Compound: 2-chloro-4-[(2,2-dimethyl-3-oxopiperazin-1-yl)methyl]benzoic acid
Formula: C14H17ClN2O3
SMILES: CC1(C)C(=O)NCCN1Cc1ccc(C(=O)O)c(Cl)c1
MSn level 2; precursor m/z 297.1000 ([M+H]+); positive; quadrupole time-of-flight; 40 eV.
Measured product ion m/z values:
m/z=105.0345, I=22 C7H5O+
m/z=112.0769, I=44 C6H10NO+
m/z=141.0111, I=662 C7H6ClO+
m/z=169.0059, I=1000 C8H6ClO2+
m/z=212.0480, I=37 C10H11ClNO2+
m/z=226.0639, I=388 C11H13ClNO2+
m/z=269.1062, I=21 C13H18ClN2O2+
